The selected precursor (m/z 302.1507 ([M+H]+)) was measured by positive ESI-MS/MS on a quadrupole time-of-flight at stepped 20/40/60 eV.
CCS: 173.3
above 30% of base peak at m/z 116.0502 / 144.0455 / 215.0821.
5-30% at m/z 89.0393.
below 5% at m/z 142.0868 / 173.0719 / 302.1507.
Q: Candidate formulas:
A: C10H25Cl2N5O (-0.6 ppm), C16H19N3O3 (+2.6 ppm), C14H24NO4P (-2.9 ppm), C15H24ClNO3 (-3.5 ppm); 30 CHNOPSFCl formulas within 10 ppm
Q: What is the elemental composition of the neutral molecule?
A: C16H19N3O3
Q: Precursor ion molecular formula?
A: C16H20N3O3+
Q: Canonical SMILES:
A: O=C(NCCC(=O)N1CCOCC1)c1cccc2[nH]ccc12
Q: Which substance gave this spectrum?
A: N-[3-(morpholin-4-yl)-3-oxopropyl]-1H-indole-4-carboxamide
